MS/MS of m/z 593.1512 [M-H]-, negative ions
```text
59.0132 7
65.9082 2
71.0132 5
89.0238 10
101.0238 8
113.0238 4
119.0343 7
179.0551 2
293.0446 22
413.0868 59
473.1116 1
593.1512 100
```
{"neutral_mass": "594.1585", "candidate_formulas": "C27H30O15 (0.0 ppm), C26H32Cl2N6O4S (+0.3 ppm), C24H33ClF6N2O2S2 (+1.4 ppm); 452 CHNOPSFCl formulas within 5 ppm", "formula": "C27H30O15", "precursor_ion": "C27H29O15-", "diagnostic_ions": "113.0238 = hexuronic-acid or hexose ring fragment, 59.0132 = acetate or sugar cross-ring ion", "class": "Phenylpropanoids and polyketides / Flavonoids", "np_class": "Shikimates and Phenylpropanoids / Flavonoids / Flavones", "smiles": "O=c1cc(-c2ccc(O)cc2)oc2cc(O)c(C3OC(CO)C(O)C(O)C3OC3OC(CO)C(O)C(O)C3O)c(O)c12", "name": "Meloside A", "reported_from": "Cucumis sativus, Cucumis melo", "instrument": "Orbitrap ID-X", "collision_energy": "NCE 20%"}
